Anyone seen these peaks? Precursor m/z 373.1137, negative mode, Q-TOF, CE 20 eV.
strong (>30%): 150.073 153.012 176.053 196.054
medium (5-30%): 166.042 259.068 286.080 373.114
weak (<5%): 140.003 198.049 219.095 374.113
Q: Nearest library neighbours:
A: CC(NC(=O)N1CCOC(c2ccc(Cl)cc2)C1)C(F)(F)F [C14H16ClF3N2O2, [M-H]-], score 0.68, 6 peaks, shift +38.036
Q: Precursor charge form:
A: [M-H]-
Q: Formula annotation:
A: C20H20ClFN2O2
Q: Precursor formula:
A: C20H19ClFN2O2-
Q: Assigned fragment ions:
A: 196.054 C10H11ClNO-; 176.053 C10H7FNO-; 150.073 C9H9FN-
Q: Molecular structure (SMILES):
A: C1(c2ccc(Cl)cc2)CN(C(=O)NC2CC2c2cccc(F)c2)CCO1
